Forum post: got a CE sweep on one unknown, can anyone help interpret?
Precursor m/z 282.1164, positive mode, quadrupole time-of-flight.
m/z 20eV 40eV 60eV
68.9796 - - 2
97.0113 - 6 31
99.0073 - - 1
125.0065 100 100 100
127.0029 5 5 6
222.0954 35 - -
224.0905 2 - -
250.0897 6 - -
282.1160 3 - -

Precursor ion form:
[M+H]+
Main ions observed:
222.0954 C12H16NOS+, 125.0065 C6H5OS+, 97.0113 C5H5S+
Give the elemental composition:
C14H19NO3S
Resolved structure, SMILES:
COC(=O)C1(NC(=O)c2sccc2C)CCCCC1
